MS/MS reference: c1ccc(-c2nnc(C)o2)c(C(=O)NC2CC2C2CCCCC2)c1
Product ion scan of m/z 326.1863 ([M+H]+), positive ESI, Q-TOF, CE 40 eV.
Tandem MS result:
m/z 90.034 : 9; 105.034 : 14; 130.030 : 28; 146.024 : 11; 160.040 : 8; 187.051 : 100
Ion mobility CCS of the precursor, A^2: 260.1
